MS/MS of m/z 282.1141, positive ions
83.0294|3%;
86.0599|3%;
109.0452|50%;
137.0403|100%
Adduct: [M+H]+
Formula: C14H16FNO4
Smiles: O=C(c1ccc(F)c(C)c1)N1CCOCC1CC(=O)O
Instrument: Bruker timsTOF Pro 2
Collision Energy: 40 eV
Ccs: 160.0
